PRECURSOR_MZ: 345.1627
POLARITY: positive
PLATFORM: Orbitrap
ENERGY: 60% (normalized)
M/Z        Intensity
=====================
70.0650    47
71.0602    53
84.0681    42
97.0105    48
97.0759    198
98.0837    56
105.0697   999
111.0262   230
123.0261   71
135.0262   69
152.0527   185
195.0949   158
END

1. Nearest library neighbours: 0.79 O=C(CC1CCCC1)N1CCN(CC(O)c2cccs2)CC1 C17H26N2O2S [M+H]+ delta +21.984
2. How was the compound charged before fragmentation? [M+H]+
3. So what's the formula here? C19H24N2O2S
4. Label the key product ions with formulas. 111.0262 C6H7S+; 105.0697 C8H9+; 97.0759 C5H9N2+
5. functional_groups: amide; alcohol; tertiary amine; benzene ring; piperazine; thiophene
6. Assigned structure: Cc1cccc(CC(=O)N2CCN(CC(O)c3cccs3)CC2)c1
